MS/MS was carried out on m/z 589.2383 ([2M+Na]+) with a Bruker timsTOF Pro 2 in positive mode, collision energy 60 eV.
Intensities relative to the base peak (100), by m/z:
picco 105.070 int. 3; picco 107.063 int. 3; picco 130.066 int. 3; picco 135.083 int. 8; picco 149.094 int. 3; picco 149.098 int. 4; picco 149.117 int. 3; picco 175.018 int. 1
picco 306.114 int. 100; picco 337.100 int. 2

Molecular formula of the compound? C14H21NO3S
Main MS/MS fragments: 306.114 C14H21NNaO3S+
Molecular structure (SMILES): COc1cc(S(=O)(=O)NC2CCCC2)c(C)cc1C
